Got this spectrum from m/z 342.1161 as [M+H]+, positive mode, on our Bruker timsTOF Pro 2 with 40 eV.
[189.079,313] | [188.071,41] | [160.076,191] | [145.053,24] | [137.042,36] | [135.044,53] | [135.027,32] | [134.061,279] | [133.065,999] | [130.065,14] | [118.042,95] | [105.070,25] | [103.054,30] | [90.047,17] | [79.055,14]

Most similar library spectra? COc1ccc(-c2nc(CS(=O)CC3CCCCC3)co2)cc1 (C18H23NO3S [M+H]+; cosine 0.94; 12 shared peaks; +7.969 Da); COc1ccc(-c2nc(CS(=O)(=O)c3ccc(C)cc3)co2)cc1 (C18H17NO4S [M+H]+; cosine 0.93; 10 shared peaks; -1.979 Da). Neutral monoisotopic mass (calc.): 341.1086. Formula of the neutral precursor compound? C19H19NO3S. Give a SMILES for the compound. COc1ccc(-c2nc(CS(=O)CCc3ccccc3)co2)cc1.
